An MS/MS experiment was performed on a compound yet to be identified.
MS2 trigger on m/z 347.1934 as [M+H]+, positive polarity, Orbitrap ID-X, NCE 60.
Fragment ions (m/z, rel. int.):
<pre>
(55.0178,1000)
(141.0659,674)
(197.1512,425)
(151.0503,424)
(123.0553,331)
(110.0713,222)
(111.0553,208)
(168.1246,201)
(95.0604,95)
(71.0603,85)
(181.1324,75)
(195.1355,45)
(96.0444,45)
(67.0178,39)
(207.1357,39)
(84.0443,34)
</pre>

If [M+H]+ is correct, the neutral compound is 347.1934 - 1.0073 = 346.1861 Da.
With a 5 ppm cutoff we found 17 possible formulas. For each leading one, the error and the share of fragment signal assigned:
C15H30N4OS2 +0.1 ppm, 53%
C15H22N8O2 -1.3 ppm, 100%
C17H25F3N2O2 -2.0 ppm, 87%
C14H26N4O6 +2.6 ppm, 70%
C12H23FN8O3 -4.6 ppm, 100%
Equal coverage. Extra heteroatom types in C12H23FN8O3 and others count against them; C15H22N8O2 stands (-1.3 ppm, RDBE 9).
Fragment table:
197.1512 C8H17N6+, loss of C7H6N2O2
195.1355 C8H15N6+, loss of C7H8N2O2
168.1246 C7H14N5+, loss of C8H9N3O2
151.0503 C7H7N2O2+, loss of C8H16N6
123.0553 C6H7N2O+, loss of C9H16N6O
111.0553 C5H7N2O+, loss of C10H16N6O
110.0713 C5H8N3+, loss of C10H15N5O2
95.0604 C5H7N2+, loss of C10H16N6O2
55.0178 C3H3O+, loss of C12H20N8O
Match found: C15H22N8O2 / Cc1cc(=O)n(CC(=O)NCc2nc(N(C)C)nc(N(C)C)n2)cn1
